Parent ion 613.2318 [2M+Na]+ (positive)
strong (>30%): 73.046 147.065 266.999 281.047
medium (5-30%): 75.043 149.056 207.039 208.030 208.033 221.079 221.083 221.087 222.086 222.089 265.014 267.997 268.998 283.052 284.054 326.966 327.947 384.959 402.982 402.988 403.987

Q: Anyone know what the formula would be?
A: C15H18FNO4
Q: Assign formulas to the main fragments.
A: 222.089 C13H13NNaO+, 75.043 C3H7O2+
Q: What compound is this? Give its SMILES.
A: COCc1cc(C(=O)N2CCC(C)(C(=O)O)C2)ccc1F
Q: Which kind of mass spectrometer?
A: Bruker timsTOF Pro 2
Q: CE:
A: 60 eV
Q: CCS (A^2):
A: 231.0
